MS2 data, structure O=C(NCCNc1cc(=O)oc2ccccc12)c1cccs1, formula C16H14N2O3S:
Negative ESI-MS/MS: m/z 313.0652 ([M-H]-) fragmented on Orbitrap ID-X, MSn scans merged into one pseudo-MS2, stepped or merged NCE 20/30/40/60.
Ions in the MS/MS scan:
+++, > 30 %: 41.9983 [CNO-],118.0299,160.0403 [C9H6NO2-],229.0619 [C12H9N2O3-],313.0656 [C16H13N2O3S-] | ++, 5–30 %: 41.0031 [C2HO-],82.9959 [C4H3S-] | +, ≤ 5 %: 90.0349,201.0668 [C11H9N2O2-]
